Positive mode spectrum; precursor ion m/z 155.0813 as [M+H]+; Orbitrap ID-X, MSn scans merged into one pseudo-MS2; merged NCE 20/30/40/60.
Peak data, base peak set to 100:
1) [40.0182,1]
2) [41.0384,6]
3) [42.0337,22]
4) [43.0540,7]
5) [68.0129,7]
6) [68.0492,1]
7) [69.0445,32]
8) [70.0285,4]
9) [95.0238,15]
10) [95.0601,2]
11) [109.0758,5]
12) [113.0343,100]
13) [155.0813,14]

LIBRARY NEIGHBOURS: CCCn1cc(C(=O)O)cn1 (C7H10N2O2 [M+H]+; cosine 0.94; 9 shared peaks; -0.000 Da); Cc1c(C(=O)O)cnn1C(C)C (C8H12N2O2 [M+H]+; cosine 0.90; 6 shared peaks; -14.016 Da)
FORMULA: C7H10N2O2
FRAGMENTS: 113.0343 C4H5N2O2+, 95.0238 C4H3N2O+, 69.0445 C3H5N2+, 43.0540 C3H7+, 41.0384 C3H5+
SMILES: CC(C)n1cc(C(=O)O)cn1
